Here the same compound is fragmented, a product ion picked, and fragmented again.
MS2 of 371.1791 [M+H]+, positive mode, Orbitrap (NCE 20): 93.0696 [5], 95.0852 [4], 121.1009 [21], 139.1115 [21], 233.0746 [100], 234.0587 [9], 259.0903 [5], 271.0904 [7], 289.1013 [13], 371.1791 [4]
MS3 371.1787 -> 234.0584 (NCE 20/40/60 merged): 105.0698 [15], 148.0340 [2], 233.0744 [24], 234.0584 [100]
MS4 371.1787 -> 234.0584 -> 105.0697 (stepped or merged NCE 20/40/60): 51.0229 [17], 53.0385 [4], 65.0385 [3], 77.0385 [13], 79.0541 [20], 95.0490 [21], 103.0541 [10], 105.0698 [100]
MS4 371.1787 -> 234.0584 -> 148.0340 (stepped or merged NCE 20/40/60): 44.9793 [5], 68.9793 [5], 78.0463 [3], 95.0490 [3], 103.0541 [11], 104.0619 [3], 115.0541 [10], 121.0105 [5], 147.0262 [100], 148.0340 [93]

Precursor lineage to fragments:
C21H27N2O2S+ -(C9H15N)-> C12H12NO2S+ -(C4H3NO2S)-> C8H9+
1. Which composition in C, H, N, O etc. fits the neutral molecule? C21H26N2O2S
2. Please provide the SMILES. C1CC(NC(=O)c2csc(Cc3ccc(C)cc3)n2)CC2(CCCC2)O1
